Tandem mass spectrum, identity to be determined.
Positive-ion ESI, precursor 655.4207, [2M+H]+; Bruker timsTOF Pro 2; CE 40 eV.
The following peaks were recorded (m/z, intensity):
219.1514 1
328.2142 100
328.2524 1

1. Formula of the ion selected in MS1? C36H51N10O2+
2. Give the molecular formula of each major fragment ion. 328.2142 C18H26N5O+
3. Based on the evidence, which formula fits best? C18H25N5O
4. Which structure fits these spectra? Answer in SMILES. Cc1ccc(NC2CCN(C(=O)C3(C#N)CCCCC3)CC2)nn1
